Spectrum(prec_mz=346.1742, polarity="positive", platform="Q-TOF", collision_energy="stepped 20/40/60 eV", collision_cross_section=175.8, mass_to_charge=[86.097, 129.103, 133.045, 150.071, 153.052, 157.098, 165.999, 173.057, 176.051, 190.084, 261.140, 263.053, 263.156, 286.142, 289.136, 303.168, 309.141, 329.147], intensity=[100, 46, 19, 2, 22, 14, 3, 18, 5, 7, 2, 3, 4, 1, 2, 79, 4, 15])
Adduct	[M+H]+
Formula	C16H22F3N3O2
Name	2-(carbamoylamino)-4-methyl-N-{2-[4-(trifluoromethyl)phenyl]ethyl}pentanamide
Smiles	CC(C)CC(NC(N)=O)C(=O)NCCc1ccc(C(F)(F)F)cc1
